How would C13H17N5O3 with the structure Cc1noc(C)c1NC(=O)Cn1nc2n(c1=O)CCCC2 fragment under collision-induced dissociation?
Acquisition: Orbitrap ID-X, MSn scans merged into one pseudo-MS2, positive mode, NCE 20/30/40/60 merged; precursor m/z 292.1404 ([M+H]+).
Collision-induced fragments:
53.0386:0.03 C4H5+
54.0338:0.06 C3H4N+
55.0542:0.46 C4H7+
82.0287:0.02 C4H4NO+
82.0650:0.43
140.0818:0.10 C6H10N3O+
152.0818:1.00 C7H10N3O+
153.0659:0.07 C7H9N2O2+
292.1421:0.04
